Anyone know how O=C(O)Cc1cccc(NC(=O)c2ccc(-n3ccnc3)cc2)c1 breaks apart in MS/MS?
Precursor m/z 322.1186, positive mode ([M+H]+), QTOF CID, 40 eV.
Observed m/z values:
322.119 100.0 | 144.069 95.1 | 171.056 79.4 | 278.128 60.7 | 276.113 47.2 | 277.121 46.8 | 132.045 45.0 | 249.126 35.0
Ion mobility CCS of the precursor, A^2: 174.6
